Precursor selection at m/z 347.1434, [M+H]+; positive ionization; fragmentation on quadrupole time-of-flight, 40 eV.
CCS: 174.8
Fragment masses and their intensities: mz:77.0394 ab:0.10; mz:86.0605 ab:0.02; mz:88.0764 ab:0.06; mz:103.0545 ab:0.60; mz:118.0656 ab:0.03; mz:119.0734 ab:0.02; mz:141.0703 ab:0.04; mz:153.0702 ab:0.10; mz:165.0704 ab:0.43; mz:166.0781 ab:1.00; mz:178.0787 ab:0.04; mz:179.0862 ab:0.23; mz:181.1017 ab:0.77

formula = C18H22N2O3S
smiles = c1cccc(C(CNS(=O)(=O)N2CCOCC2)c2ccccc2)c1
